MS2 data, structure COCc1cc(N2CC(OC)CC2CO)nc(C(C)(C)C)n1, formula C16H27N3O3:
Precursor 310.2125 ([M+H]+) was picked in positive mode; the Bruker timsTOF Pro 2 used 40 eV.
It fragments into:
168.1024: 14%; 173.0952: 5%; 189.1264: 21%; 195.1149: 9%; 205.1214: 7%; 208.1448: 5%; 215.1421: 22%; 232.1449: 5%; 247.1683: 45%; 252.1712: 9%; 264.1706: 5%; 278.1866: 11%; 280.1664: 8%; 294.1818: 14%; 295.1887: 13%; 310.2131: 100%
